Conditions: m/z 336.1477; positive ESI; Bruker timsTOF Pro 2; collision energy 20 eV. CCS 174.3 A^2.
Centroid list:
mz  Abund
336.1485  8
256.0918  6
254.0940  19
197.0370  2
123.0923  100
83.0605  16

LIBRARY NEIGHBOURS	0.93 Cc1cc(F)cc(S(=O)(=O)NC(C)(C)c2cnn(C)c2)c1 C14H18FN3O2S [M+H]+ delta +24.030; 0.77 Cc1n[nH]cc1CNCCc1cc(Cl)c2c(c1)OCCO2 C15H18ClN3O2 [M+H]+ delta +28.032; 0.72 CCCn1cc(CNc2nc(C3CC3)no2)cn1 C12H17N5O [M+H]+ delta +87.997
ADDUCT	[M+H]+
NEUTRAL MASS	335.1401
FORMULA	C17H22ClN3O2
FRAGMENTS	254.0940 C13H17ClNO2+; 123.0923 C7H11N2+; 83.0605 C4H7N2+
SMILES	c1c(CCNC(CC)c2nccn2C)cc(Cl)c2c1OCCO2
